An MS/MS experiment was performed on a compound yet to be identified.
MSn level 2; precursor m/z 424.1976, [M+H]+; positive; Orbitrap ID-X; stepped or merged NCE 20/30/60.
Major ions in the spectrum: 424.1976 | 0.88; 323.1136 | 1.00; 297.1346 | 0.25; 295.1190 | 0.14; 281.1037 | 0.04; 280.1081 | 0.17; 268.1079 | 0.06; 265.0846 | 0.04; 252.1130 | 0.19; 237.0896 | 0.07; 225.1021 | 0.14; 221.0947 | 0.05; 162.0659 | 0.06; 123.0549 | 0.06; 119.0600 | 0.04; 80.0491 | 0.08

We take [M+H]+, so the intact neutral weighs 424.1976 - 1.0073 = 423.1903 Da.
Considering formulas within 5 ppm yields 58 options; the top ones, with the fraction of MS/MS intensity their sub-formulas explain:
C20H27F2N5OS -0.3 ppm, 100%
C14H29N7O6S +0.8 ppm, 92%
C22H25N5O4 -0.8 ppm, 100%
C15H31ClN7O3P -2.7 ppm, 91%
Rather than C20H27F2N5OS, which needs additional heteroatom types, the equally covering C22H25N5O4 is selected (-0.8 ppm, RDBE 13).
What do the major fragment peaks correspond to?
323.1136 C17H15N4O3+, loss of C5H11NO
297.1346 C16H17N4O2+, loss of C6H9NO2
295.1190 C16H15N4O2+, loss of C6H11NO2
280.1081 C16H14N3O2+, loss of C6H12N2O2
268.1079 C15H14N3O2+, loss of C7H12N2O2
252.1130 C15H14N3O+, loss of C7H12N2O3
162.0659 C8H8N3O+, loss of C14H18N2O3
123.0549 C6H7N2O+, loss of C16H19N3O3
80.0491 C5H6N+, loss of C17H20N4O4
In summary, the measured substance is C(NC(=O)N1CCc2c(nc3cc(-c4ccc(OC)cc4)[nH]n3c2=O)C1)C1CCCO1, of composition C22H25N5O4.
